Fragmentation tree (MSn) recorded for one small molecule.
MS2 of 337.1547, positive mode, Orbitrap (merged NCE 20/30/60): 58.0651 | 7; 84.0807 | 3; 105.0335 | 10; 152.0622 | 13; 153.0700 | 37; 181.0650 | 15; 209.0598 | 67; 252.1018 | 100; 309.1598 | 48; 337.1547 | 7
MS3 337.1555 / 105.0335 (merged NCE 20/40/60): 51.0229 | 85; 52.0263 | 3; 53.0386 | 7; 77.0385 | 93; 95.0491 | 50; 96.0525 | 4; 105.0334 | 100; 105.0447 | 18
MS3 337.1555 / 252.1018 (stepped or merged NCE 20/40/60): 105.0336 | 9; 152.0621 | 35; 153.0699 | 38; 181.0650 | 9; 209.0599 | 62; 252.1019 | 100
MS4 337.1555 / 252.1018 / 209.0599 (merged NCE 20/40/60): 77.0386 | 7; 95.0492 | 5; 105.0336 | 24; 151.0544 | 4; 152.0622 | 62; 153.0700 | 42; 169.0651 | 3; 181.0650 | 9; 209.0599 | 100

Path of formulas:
C20H21N2O3+, minus C13H16N2O2 gives C7H5O+
C20H21N2O3+, minus C4H7NO gives C16H14NO2+, minus C2H5N gives C14H9O2+
Name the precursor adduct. [M+H]+. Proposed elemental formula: C20H20N2O3. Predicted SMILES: CC1(C)C(=O)NCCN1C(=O)c1ccc(C(=O)c2ccccc2)cc1. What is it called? 4-(4-benzoylbenzoyl)-3,3-dimethylpiperazin-2-one.
